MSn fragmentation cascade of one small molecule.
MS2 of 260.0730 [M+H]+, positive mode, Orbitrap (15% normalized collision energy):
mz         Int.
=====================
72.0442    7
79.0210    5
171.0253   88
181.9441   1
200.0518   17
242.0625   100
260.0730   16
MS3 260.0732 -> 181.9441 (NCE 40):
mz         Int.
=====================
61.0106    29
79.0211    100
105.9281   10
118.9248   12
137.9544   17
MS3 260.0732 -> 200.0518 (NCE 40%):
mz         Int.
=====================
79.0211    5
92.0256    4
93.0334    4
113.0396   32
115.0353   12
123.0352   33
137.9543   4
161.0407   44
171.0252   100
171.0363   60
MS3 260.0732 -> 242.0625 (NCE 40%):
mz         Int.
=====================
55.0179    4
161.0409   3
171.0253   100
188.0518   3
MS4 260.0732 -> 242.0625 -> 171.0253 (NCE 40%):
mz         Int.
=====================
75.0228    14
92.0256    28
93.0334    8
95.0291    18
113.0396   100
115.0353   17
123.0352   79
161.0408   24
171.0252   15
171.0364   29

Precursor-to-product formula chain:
C11H12F2NO4+ -(C2H4O2)-> C9H8F2NO2+
C11H12F2NO4+ -(H2O)-> C11H10F2NO3+ -(C3H5NO)-> C8H5F2O2+
Formula	C11H11F2NO4
Smiles	O=C(O)CCNC(=O)c1cccc(OC(F)F)c1
